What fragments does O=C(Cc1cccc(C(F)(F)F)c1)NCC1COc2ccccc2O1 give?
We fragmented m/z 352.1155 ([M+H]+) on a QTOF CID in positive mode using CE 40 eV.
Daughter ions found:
strong (>30%): 159.0422 [C8H6F3+] 166.0867 [C9H12NO2+]
medium (5-30%): 119.0495 [C8H7O+] 121.0288 [C7H5O2+] 121.0651 [C8H9O+] 149.0602 [C9H9O2+]
weak (<5%): 91.0547 [C7H7+] 107.0498
CCS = 176.5
